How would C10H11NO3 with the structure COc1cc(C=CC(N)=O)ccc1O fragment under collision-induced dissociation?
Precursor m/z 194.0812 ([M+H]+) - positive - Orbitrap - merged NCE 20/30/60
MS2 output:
strong (above 30% of base peak)	89.038 145.028 177.055
medium (5-30%)	78.046 91.054 117.033 134.036 149.060 194.081
weak (below 5%)	44.013 63.023 65.038 106.041 119.049 163.039
